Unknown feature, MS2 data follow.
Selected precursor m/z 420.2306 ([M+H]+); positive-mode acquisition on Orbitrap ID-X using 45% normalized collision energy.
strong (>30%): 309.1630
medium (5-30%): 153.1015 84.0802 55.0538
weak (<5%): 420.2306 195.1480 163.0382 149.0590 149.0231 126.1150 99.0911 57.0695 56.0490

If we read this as [M+H]+, the neutral should be 420.2306 - 1.0073 = 419.2233 Da.
Formula: C22H33N3O3S, -2.2 ppm, RDBE 8 (one of 45 candidates at 5 ppm).
Key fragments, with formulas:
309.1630 C16H25N2O2S+, loss of C6H9NO
153.1015 C8H13N2O+, loss of C14H21NO2S
84.0802 C5H10N+, loss of C17H24N2O3S
56.0490 C3H6N+, loss of C19H28N2O3S
55.0538 C4H7+, loss of C18H27N3O3S
Fragmentation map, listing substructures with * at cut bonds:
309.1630 *CC(*)N1CCCN(S(=O)(=O)c2ccc(CCC)cc2)CC1
153.1015 *N(*)C1CCN(CC2CC2)C1=O
84.0802 *CN(*)CC1CC1
55.0538 *CC1CC1
The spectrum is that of 1-(CYCLOPROPYLMETHYL)-3-[4-(4-PROPYLBENZENESULFONYL)-1,4-DIAZEPAN-1-YL]PYRROLIDIN-2-ONE, C22H33N3O3S, SMILES C1CN(S(=O)(=O)c2ccc(CCC)cc2)CCCN1C1CCN(CC2CC2)C1=O.
